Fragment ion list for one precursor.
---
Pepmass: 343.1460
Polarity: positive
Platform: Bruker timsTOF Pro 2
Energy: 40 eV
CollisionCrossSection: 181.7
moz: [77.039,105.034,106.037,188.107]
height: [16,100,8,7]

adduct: [M+H]+
precursor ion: C19H20FN2O3+
formula: C19H19FN2O3
smiles: O=C(Nc1ccc(O)cc1F)C1CCCN(C(=O)c2ccccc2)C1
